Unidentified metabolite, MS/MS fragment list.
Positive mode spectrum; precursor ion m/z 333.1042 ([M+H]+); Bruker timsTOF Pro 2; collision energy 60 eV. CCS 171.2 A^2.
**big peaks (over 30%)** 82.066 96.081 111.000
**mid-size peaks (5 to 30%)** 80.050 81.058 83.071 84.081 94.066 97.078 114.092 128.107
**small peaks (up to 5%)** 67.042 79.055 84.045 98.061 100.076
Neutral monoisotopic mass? 332.0961. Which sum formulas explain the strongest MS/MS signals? 114.092 C6H12NO+, 111.000 C6H4Cl+, 97.078 C5H9N2+, 96.081 C6H10N+, 94.066 C6H8N+, 82.066 C5H8N+, 81.058 C5H7N+, 80.050 C5H6N+. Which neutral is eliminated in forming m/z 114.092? C8H10ClNO2S. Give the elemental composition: C14H21ClN2O3S. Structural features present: methoxy, tertiary amine, sulfonamide, benzene ring, pyrrolidine, aryl chloride. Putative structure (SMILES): COC1CC(CN(C)S(=O)(=O)c2cccc(Cl)c2)N(C)C1.
